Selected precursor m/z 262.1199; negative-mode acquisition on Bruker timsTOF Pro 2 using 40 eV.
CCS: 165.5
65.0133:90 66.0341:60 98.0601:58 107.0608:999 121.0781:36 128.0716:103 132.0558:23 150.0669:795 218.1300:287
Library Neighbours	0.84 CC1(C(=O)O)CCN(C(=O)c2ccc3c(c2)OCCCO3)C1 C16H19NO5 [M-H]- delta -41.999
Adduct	[M-H]-
Candidate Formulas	C13H17N3O3 (+0.7 ppm), C11H22NO4P (-5.6 ppm), C13H20ClF2N (+7.4 ppm); 12 CHNOPSFCl formulas within 10 ppm
Formula	C13H17N3O3
Fragments	218.1300 C12H16N3O-; 150.0669 C7H8N3O-; 107.0608 C6H7N2-
Groups	carboxylic acid, amide, pyrrolidine, pyrazole
Smiles	CC1(C(=O)O)CCN(C(=O)c2cc(C3CC3)[nH]n2)C1
